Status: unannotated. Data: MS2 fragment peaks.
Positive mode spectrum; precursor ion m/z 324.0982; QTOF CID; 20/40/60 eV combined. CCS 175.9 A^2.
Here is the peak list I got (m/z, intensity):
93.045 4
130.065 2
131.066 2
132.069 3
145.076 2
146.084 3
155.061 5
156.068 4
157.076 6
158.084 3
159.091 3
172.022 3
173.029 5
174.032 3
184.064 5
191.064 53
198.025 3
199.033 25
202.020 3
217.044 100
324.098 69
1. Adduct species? [M+H]+
2. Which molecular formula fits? C15H15F2N3OS
3. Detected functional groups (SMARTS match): urea; pyridine; thiophene
4. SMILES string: Cc1cc(-c2ncccc2NC(=O)NC2CC(F)(F)C2)cs1
